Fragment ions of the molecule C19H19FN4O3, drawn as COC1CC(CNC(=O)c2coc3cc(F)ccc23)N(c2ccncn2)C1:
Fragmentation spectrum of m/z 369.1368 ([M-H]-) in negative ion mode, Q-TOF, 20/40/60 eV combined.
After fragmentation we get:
abundant, over 30%:
135.0250; 337.1105; 369.1370
less abundant, 5 to 30%:
178.0308
low abundance, up to 5%:
94.0415; 146.0722
Ion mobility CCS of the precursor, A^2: 189.8
